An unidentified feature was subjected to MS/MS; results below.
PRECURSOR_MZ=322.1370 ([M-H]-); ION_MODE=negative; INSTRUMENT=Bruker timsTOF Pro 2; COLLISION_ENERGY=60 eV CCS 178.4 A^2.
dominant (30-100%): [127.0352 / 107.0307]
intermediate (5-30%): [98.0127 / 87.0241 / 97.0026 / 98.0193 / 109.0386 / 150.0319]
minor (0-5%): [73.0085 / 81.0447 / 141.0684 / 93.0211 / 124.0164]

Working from [M-H]-: M = 322.1370 + 1.0073 = 323.1443 Da.
formula_candidates=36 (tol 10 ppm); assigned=C16H19F2N3O2; error=-0.8 ppm; rdbe=8
Going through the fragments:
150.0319 C6H4N3O2-, loss of C10H14F2
127.0352 C7H5F2-, loss of C9H13N3O2
107.0307 C7H4F-, loss of C9H14FN3O2
87.0241 C7H3-, loss of C9H15F2N3O2
73.0085 C6H-, loss of C10H17F2N3O2
Record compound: 1-[2-(3,5-difluorophenyl)ethyl]-3-[3-methyl-5-(propan-2-yl)-1,2-oxazol-4-yl]urea [C16H19F2N3O2] Cc1noc(C(C)C)c1NC(=O)NCCc1cc(F)cc(F)c1
Be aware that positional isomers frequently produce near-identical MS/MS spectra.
